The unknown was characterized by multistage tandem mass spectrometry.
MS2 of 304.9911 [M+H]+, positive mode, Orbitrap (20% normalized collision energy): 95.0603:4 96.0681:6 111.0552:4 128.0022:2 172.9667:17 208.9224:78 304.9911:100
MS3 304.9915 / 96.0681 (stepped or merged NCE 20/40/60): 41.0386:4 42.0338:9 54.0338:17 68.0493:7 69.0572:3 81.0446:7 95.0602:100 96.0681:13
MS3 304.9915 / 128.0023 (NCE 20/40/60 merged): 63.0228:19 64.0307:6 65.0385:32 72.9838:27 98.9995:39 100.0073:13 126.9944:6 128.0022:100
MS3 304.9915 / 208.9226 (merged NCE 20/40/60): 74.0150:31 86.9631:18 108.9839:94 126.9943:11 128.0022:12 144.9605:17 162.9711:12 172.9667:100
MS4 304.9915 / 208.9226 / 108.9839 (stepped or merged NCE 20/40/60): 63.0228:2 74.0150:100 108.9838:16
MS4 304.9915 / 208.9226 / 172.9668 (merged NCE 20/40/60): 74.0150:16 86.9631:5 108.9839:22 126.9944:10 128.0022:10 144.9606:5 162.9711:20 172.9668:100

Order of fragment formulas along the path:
C11H11Cl2N2O2S+, minus C6H3Cl2O2S gives C5H8N2+
C11H11Cl2N2O2S+, minus C5H8N2 gives C6H3Cl2O2S+, minus ClHO2S gives C6H2Cl+
Formula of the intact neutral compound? C11H10Cl2N2O2S
Please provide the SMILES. Cc1cc(C)n(S(=O)(=O)c2cc(Cl)ccc2Cl)n1
